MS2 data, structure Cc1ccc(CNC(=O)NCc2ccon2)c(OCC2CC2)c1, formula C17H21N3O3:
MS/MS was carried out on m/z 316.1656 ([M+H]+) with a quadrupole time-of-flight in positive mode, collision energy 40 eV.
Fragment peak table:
strong (>30%): 99.0554 121.0650
medium (5-30%): 70.0288 77.0389 82.0290 91.0541 93.0703 105.0700 119.0861 133.0650 147.0805
weak (<5%): 160.0880
